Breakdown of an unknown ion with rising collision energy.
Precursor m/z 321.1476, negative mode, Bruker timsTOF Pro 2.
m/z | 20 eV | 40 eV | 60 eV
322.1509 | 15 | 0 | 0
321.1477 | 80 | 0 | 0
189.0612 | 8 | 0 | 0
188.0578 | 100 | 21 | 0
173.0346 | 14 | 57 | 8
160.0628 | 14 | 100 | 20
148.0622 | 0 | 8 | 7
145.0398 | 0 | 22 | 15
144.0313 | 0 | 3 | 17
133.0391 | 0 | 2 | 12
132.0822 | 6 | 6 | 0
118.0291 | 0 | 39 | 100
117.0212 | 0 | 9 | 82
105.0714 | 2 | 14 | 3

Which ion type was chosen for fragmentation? [M-H]-
Determine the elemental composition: C17H18N6O
In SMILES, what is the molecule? N(CC1Cc2ccccc21)C(=O)CN(C)c1ncnc2nc[nH]c12
